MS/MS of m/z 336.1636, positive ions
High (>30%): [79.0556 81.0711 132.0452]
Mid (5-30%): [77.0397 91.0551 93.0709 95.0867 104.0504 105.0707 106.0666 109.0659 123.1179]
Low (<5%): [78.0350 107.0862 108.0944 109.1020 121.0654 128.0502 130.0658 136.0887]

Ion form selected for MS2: [M+H]+
Based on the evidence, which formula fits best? C18H25NO3S
For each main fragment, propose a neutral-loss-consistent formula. 132.0452 C8H6NO+, 104.0504 C7H6N+, 81.0711 C6H9+, 79.0556 C6H7+, 77.0397 C6H5+
Structure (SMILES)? CC(C)=CC1C(C(=O)Nc2ccccc2CS(C)(=O)=O)C1(C)C
Molecule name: N-[2-(methanesulfonylmethyl)phenyl]-2,2-dimethyl-3-(2-methylprop-1-en-1-yl)cyclopropane-1-carboxamide
Instrument: Bruker timsTOF Pro 2
Which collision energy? 60 eV
CCS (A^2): 180.8
